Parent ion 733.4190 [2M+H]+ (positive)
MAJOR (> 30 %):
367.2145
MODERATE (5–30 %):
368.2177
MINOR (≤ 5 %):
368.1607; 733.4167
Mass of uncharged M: 366.2056
Formula: C21H26N4O2
Fragment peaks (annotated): 367.2145 C21H27N4O2+
MS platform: Bruker timsTOF Pro 2
Collision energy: 20 eV
CCS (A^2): 254.3
